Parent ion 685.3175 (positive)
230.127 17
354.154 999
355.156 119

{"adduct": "[2M+Na]+", "formula": "C16H21N5O3", "fragments": "354.154 C16H21N5NaO3+", "groups": "urea, pyridine, pyrrolidine", "smiles": "Cc1conc1NC(=O)N1CCC(Oc2cccnc2N(C)C)C1", "instrument": "Bruker timsTOF Pro 2", "collision_energy": "20 eV", "ccs": "258.0"}
